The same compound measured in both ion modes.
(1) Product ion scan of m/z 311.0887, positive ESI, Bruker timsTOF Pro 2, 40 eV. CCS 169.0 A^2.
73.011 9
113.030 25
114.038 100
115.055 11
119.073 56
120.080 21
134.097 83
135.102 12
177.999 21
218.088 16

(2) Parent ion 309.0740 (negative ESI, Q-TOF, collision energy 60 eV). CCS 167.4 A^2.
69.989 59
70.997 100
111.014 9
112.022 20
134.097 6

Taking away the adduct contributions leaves 310.0814 from 311.0887 as [M+H]+; 310.0813 from 309.0740 as [M-H]-.
- Elemental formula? C14H18N2O2S2
- Write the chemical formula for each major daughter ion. from the [M-H]- precursor, 134.097 C9H12N-; 112.022 C5H6NS-; 111.014 C5H5NS-
- Putative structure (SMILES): c1(C)nc(C)c(S(=O)(=O)Nc2c(C)cccc2CC)s1
